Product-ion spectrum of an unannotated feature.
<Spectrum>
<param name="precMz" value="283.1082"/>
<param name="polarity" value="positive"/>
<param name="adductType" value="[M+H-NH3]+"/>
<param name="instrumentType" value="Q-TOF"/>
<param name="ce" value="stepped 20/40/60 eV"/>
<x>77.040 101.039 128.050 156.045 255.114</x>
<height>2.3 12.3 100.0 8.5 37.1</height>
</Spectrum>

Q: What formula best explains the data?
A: C16H17N3O3
Q: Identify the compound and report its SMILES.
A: C1(OC)CC(C(N)=O)N(C(=O)c2nccc3ccccc23)C1
